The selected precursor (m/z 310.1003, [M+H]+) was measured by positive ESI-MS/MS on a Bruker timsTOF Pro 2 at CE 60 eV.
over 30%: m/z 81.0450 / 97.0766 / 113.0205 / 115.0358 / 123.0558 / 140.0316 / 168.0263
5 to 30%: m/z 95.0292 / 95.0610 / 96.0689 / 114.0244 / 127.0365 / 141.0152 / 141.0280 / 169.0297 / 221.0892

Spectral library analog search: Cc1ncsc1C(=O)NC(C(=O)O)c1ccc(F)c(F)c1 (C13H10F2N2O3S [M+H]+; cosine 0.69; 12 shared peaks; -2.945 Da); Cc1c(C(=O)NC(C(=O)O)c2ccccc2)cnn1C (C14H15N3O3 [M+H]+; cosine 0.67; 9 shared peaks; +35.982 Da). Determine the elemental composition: C14H13F2N3O3. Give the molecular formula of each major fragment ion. 168.0263 C8H4F2NO+, 140.0316 C7H4F2N+, 123.0558 C6H7N2O+, 113.0205 C6H3F2+, 97.0766 C5H9N2+. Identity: 2-(3,4-difluorophenyl)-2-[(1,3-dimethyl-1H-pyrazol-5-yl)formamido]acetic acid. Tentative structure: C(NC(=O)c1cc(C)nn1C)(C(=O)O)c1ccc(F)c(F)c1.
